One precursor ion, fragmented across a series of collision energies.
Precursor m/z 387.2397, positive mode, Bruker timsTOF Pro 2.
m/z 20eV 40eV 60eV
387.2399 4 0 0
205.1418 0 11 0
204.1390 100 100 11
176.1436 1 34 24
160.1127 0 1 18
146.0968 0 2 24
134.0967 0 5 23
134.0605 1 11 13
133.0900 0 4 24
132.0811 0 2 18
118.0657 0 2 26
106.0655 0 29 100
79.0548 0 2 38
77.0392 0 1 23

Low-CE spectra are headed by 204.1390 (C13H18NO+); high-CE spectra are headed by 106.0655 (C7H8N+).
adduct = [M+H]+
formula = C21H30N4O3
smiles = COC1CC(c2nnc(C)o2)N(C(=O)c2cccc(NC(C)C(C)C)c2C)C1
